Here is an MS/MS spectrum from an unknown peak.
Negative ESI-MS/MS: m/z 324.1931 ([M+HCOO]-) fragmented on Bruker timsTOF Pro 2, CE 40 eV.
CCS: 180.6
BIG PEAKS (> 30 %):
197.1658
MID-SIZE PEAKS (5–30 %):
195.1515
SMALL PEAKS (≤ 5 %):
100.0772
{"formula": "C15H25N3O2", "smiles": "C#CCNC(=O)N1CCCC(CNC(=O)C(C)(C)C)C1", "name": "3-[(2,2-dimethylpropanamido)methyl]-N-(prop-2-yn-1-yl)piperidine-1-carboxamide"}
